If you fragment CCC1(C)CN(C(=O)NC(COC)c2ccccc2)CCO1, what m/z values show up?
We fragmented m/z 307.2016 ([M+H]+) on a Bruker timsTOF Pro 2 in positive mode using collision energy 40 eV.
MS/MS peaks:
70.0289 : 24 "C3H4NO+"; 77.0388 : 13 "C6H5+"; 87.0806 : 17 "C5H11O+"; 103.0546 : 100 "C8H7+"; 105.0700 : 40 "C8H9+"; 117.0701 : 20 "C9H9+"; 130.1230 : 61 "C7H16NO+"; 135.0810 : 43 "C9H11O+"
Ion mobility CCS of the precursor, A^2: 174.9
